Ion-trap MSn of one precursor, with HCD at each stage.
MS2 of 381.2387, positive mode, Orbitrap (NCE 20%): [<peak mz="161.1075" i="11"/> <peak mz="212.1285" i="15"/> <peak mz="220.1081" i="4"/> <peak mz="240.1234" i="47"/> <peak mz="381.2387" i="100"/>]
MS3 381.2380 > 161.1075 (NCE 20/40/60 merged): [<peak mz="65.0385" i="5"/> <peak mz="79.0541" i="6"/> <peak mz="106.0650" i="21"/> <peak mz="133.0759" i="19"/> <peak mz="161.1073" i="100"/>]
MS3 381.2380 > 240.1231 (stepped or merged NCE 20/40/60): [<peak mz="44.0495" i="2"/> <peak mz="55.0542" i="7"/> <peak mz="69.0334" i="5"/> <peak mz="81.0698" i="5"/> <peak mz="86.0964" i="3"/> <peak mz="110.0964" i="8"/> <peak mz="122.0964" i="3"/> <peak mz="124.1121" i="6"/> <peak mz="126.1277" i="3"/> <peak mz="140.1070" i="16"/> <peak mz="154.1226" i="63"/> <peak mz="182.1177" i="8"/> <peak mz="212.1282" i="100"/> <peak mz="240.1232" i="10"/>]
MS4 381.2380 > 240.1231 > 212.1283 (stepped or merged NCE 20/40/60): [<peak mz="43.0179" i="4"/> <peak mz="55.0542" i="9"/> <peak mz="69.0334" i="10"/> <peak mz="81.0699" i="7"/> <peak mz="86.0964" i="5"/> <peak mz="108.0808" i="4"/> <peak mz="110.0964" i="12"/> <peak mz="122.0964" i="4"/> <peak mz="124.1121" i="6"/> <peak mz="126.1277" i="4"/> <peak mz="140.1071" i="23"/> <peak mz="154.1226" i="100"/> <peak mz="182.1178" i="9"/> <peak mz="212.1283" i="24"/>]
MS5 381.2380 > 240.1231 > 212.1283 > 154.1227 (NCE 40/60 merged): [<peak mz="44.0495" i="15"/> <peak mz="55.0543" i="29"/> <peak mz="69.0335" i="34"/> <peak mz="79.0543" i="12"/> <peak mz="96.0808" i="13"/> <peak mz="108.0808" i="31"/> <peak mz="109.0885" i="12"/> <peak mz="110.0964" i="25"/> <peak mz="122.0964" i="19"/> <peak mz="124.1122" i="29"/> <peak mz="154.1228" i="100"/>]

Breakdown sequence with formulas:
C20H33N2O5+ -(C8H15NO)-> C12H18NO4+ -(CO)-> C11H18NO3+ -(C2H2O2)-> C9H16NO+
Adduct: [M+H]+
Formula: C20H32N2O5
Smiles: CC1(C)CN(C(=O)COCC(=O)N2CC(C)(C)C3COCC32)C2COCC21
